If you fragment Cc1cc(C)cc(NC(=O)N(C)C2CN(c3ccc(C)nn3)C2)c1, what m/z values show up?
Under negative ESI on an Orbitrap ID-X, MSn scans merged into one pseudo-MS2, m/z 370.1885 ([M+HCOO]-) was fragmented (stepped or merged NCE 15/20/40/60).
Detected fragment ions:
```text
[120.0818,100.0] C8H10N-
[324.1829,39.5] C18H22N5O-
[108.0566,12.4] C5H6N3-
[44.9976,7.1]
[177.1028,6.3] C10H13N2O-
[134.0358,5.7]
[56.0504,2.1] C3H6N-
```
